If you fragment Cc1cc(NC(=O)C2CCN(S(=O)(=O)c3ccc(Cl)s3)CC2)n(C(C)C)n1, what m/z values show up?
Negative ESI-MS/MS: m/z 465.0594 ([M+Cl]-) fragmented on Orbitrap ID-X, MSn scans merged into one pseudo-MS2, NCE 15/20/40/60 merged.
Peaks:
mz_array = np.array([195.9295, 159.9530, 429.0823, 80.9804, 116.9570, 77.9655, 180.9187, 96.0566, 79.9726])
intensity_array = np.array([100, 82, 36, 34, 24, 19, 12, 5, 3])
annotation = ["C4H3ClNO2S2-", "C4H2NO2S2-", "C17H22ClN4O3S2-", "C4HS-", "C4H2ClS-", "NO2S-", "C4H2ClO2S2-", "C4H6N3-", "C4S-"]
